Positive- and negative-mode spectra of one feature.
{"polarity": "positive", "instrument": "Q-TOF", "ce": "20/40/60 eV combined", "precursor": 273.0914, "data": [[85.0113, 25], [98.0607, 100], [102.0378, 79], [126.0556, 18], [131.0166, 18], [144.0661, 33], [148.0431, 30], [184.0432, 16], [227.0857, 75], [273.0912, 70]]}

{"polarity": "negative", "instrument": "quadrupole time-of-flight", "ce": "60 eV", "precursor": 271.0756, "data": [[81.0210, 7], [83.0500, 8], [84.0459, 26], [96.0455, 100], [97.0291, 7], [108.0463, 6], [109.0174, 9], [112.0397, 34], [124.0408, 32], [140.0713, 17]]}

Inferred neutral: 272.0841 from 273.0914 as [M+H]+, 272.0829 from 271.0756 as [M-H]-
formula	C11H16N2O4S
fragments	from the [M-H]- precursor, 140.0713 C7H10NO2-; 124.0408 C6H6NO2-; 112.0397 C5H6NO2-; 96.0455 C5H6NO-; 84.0459 C4H6NO-
smiles	CN1CC(C(=O)NC2(C(=O)O)CCSC2)CC1=O
